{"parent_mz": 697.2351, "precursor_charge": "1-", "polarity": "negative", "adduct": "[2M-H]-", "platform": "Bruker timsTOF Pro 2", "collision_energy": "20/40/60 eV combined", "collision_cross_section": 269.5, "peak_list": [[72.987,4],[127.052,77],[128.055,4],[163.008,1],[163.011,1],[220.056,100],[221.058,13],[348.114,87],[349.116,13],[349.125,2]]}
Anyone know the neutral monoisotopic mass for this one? 349.1209. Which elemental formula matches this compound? C15H19N5O3S. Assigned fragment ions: 220.056 C10H10N3OS-; 127.052 C5H7N2O2-. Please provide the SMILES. c1(NC(=O)NCC(=O)NCC)nnc(Cc2cccc(OC)c2)s1.
